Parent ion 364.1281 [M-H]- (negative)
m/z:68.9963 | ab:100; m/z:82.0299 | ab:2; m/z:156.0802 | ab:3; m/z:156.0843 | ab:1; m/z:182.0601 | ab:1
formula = C18H18F3N3O2
smiles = C1(CNC(=O)C(F)(F)F)CN(C(=O)c2cc3ccc(C)cc3nc2C)C1
instrument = Bruker timsTOF Pro 2
collision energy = 60 eV
ccs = 184.9
